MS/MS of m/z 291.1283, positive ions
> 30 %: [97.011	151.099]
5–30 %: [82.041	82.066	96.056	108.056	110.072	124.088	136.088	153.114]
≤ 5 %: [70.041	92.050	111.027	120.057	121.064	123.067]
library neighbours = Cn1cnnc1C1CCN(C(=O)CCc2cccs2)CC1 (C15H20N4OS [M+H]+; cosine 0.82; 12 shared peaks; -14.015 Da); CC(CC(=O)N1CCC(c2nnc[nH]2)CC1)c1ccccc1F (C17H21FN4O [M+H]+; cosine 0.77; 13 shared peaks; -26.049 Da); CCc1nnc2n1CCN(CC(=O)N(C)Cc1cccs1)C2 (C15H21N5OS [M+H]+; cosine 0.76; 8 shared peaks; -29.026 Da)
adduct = [M+H]+
candidate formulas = C11H19FN4O2S (-0.9 ppm), C14H18N4OS (+3.1 ppm), C13H23ClN2OS (-3.2 ppm), C8H20F2N4O3S (-4.8 ppm), C15H19N2O2P (+9.0 ppm); 29 CHNOPSFCl formulas within 10 ppm
formula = C14H18N4OS
precursor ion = C14H19N4OS+
groups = amide, piperidine, thiophene
smiles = C1CC(c2nnc[nH]2)CCN1C(=O)CCc1cccs1
instrument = Bruker timsTOF Pro 2
collision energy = 60 eV
ccs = 166.8
